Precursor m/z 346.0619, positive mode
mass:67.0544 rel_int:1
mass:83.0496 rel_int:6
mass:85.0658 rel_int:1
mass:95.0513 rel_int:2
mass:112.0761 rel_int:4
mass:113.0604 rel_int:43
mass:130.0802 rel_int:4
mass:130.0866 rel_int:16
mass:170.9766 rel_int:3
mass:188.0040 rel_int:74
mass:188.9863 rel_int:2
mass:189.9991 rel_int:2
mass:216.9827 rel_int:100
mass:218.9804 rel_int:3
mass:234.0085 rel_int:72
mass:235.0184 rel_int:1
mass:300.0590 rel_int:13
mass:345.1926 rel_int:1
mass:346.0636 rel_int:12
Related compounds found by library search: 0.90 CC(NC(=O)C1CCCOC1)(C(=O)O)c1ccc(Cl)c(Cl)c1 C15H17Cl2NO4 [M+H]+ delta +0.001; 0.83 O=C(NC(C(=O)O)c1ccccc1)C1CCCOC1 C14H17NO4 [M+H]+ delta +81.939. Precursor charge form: [M+H]+. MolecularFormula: C15H17Cl2NO4. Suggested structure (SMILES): CC1CC(C(=O)NC(C)(C(=O)O)c2ccc(Cl)c(Cl)c2)CO1. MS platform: Bruker timsTOF Pro 2. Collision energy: 20 eV. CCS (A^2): 177.5.
